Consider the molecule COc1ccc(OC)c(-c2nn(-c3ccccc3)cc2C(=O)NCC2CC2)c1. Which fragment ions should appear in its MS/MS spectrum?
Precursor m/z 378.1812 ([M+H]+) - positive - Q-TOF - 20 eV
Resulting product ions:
281.1298:8[C17H17N2O2+] 292.0852:9 307.1086:100[C18H15N2O3+] 378.1818:40[C22H24N3O3+]
